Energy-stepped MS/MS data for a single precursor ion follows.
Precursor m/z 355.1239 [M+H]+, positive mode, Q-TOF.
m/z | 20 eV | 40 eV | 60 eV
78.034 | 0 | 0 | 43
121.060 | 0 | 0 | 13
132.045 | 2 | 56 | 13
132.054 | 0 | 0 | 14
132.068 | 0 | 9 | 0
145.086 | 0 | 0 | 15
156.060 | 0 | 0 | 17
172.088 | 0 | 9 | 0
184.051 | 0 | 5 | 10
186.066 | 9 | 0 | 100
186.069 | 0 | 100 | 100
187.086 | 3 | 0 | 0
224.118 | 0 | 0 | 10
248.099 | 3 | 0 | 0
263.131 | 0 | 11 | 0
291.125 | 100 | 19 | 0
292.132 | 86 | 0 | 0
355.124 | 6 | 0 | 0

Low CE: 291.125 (C17H15N4O+) most intense. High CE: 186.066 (C10H8N3O+) most intense.
Fragments: 292.132 C17H16N4O+, 291.125 C17H15N4O+, 186.066 C10H8N3O+, 132.045 C8H6NO+, 78.034 C5H4N+
Formula: C18H18N4O2S
Smiles: n1ccccc1-n1ncc(C(=O)Nc2cccc(CS(C)=O)c2)c1C
